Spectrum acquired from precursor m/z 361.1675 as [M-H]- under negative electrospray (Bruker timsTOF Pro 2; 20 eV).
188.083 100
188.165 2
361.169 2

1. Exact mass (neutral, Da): 362.1743
2. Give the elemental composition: C21H22N4O2
3. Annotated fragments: 188.083 C10H10N3O-
4. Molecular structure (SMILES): CN(Cc1nc2ccccc2c(=O)[nH]1)C(=O)NCC1(c2ccccc2)CC1
